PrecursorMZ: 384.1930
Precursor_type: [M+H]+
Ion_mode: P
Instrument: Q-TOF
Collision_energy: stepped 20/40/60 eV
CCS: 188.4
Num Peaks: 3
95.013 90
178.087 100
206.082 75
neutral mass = 383.1845
precursor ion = C21H26N3O4+
fragments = 206.082 C11H12NO3+, 178.087 C10H12NO2+, 95.013 C5H3O2+
formula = C21H25N3O4
rdbe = 11
groups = amide; benzene ring; piperidine; furan
smiles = CCNC(=O)c1cccc(CNC(=O)C2CCCCN2C(=O)c2ccco2)c1
